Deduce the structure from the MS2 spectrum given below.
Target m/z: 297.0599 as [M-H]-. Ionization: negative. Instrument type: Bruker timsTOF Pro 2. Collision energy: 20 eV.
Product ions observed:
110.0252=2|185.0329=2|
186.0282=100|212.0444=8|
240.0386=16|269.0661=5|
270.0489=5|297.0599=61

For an [M-H]- ion, the uncharged species has mass 297.0599 + 1.0073 = 298.0672 Da.
Accurate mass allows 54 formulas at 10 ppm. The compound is C12H9F3N4O2 (-2.0 ppm, 9 rings plus double bonds).
The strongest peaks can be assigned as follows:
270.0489 C11H7F3N3O2-, loss of hydrogen cyanide (CHN)
269.0661 C11H8F3N4O-, loss of carbon monoxide (CO)
240.0386 C10H5F3N3O-, loss of C2H3NO
212.0444 C9H5F3N3-, loss of C3H3NO2
186.0282 C7H3F3N3-, loss of C5H5NO2
Substructure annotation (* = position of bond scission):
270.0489 *c1ccc(C(F)(F)F)nc1NC1CC(=O)N(C)C1=O
212.0444 *CC(*)Nc1nc(C(F)(F)F)ccc1C#N
186.0282 *Nc1nc(C(F)(F)F)ccc1C#N
Identification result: 2-[(1-methyl-2,5-dioxopyrrolidin-3-yl)amino]-6-(trifluoromethyl)pyridine-3-carbonitrile (C12H9F3N4O2) with SMILES CN1C(=O)CC(Nc2nc(C(F)(F)F)ccc2C#N)C1=O.
